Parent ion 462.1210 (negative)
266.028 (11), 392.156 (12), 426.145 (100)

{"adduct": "[M+Cl]-", "formula": "C18H23F6N3S", "fragments": "426.145 C18H22F6N3S-", "neutral_losses": "ClH (hydrogen chloride) to 426.145", "smiles": "CN(C)C1CCCCC1NC(=S)NCc1cc(C(F)(F)F)cc(C(F)(F)F)c1", "instrument": "Orbitrap ID-X", "collision_energy": "NCE 30"}
